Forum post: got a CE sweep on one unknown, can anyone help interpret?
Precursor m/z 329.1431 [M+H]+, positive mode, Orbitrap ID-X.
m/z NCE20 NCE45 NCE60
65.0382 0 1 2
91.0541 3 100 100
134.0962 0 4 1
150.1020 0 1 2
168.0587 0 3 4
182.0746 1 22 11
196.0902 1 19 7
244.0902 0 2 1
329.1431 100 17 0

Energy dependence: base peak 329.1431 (C17H21N4OS+) at low CE -> 91.0541 (C7H7+) at high CE.
What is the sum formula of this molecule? C17H20N4OS. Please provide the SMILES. CSc1nc(C)cc(N2CCN(Cc3ccccc3)C(=O)C2)n1.
